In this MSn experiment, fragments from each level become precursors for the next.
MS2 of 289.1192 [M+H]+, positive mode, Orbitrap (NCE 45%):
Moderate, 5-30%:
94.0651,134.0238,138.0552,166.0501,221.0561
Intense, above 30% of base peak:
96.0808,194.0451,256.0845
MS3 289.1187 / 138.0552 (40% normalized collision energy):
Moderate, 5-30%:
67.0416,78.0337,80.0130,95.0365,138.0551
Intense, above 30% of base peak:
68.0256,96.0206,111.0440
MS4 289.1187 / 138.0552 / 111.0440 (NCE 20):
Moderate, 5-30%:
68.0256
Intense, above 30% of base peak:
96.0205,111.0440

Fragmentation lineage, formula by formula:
C15H17N2O4+, minus C8H9NO2 gives C7H8NO2+, minus CHN gives C6H7O2+
{"formula": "C15H16N2O4", "class": "Benzodiazepines / 1,4-benzodiazepines", "np_class": "Alkaloids; Anthranilic acid alkaloids", "smiles": "CC=C1CC2C(=O)Nc3cc(O)c(OC)cc3C(=O)N2C1", "name": "Oxotomaymycin"}
